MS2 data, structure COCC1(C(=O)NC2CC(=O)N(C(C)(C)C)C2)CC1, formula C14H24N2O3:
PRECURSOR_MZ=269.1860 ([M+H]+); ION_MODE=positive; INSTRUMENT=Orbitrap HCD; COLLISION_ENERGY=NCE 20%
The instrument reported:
57.0697;2
81.0332;6
84.0441;27
98.0597;3
113.0594;21
130.0859;100
131.0699;5
140.1067;13
181.0970;3
213.1233;57
269.1853;8
